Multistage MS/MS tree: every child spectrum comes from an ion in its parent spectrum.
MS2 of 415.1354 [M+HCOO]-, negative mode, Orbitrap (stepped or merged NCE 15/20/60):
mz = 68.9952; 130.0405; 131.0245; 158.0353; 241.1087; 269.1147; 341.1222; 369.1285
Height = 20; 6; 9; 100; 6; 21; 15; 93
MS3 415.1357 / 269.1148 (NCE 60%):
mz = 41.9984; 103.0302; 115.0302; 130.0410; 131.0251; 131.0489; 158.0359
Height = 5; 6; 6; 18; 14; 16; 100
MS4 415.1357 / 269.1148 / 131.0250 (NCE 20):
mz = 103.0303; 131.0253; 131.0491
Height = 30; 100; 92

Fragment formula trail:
C16H18F3N6O4-, minus C3H5F3O3 gives C13H13N6O-, minus C6H10N4 gives C7H3N2O-
- Which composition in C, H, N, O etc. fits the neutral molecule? C15H17F3N6O2
- Structure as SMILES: O=C(Nc1ccc(-n2cnnn2)cc1)N1CCCC(OCC(F)(F)F)C1
